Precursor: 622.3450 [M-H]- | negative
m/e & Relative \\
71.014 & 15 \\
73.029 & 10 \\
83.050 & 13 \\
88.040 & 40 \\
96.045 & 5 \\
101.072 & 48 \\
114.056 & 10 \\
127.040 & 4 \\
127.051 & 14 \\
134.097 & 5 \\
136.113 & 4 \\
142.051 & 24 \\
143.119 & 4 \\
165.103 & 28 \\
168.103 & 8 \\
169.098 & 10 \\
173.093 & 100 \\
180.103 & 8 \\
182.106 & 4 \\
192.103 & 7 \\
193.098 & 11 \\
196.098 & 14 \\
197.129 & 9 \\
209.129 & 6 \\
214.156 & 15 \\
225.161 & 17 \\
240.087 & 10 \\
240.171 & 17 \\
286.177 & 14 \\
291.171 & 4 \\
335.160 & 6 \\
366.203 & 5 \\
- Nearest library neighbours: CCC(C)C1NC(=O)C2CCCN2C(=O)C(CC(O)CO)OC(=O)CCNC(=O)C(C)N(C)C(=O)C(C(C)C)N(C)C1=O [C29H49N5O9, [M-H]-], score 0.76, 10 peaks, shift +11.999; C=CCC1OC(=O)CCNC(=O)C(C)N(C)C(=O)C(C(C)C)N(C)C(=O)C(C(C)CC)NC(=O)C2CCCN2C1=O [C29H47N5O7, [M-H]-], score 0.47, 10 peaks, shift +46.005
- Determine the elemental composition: C30H49N5O9
- Which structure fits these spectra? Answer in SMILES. CCC(C)C1NC(=O)C2CCCN2C(=O)C(CC(C)C(=O)O)OC(=O)CCNC(=O)C(C)N(C)C(=O)C(C(C)C)N(C)C1=O
- Compound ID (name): Destruxin D
- Which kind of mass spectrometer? Orbitrap ID-X
- Collision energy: NCE 45%
